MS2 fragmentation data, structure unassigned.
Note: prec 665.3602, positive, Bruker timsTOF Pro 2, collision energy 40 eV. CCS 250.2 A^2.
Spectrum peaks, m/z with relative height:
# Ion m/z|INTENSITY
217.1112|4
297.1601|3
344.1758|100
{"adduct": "[2M+Na]+", "formula": "C17H24FN3O2", "smiles": "CC1(NC(=O)NC2CCCN(c3ccccc3F)C2)CCOC1", "name": "1-[1-(2-fluorophenyl)piperidin-3-yl]-3-(3-methyloxolan-3-yl)urea"}
